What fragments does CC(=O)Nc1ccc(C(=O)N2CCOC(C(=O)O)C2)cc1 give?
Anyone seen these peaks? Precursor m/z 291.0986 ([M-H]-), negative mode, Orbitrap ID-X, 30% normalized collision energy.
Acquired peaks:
41.0032, 15.5% <C2HO->; 43.0189, 27.1% <C2H3O->; 173.0724, 4.1% <C10H9N2O->; 178.0513, 2.1% <C9H8NO3->; 203.0828, 100.0% <C11H11N2O2->; 291.0988, 10.2% <C14H15N2O5->
